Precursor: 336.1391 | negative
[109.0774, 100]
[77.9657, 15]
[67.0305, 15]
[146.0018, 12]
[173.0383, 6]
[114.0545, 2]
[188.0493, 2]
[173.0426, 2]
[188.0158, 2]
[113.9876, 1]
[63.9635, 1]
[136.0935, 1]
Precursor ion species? [M-H]-
Formula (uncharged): C16H23N3O3S
Assign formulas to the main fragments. 109.0774 C6H9N2-; 77.9657 NO2S-; 67.0305 C3H3N2-
Canonical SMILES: CC(c1ccccc1)C(CO)NS(=O)(=O)c1cn(C(C)C)cn1
What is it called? N-(1-hydroxy-3-phenylbutan-2-yl)-1-(propan-2-yl)-1H-imidazole-4-sulfonamide
MS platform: Bruker timsTOF Pro 2
CE: 60 eV
Collision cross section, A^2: 185.5
